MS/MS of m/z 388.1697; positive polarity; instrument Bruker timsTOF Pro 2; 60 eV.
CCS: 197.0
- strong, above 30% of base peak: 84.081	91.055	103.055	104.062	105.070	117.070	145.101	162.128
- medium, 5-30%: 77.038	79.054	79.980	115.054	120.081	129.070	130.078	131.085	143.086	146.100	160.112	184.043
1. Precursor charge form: [M+H]+
2. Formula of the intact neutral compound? C20H25N3O3S
3. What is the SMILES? CC(NC(=O)N1CCC(c2ccccc2)CC1)c1cccc(S(N)(=O)=O)c1
4. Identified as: 4-phenyl-N-[1-(3-sulfamoylphenyl)ethyl]piperidine-1-carboxamide
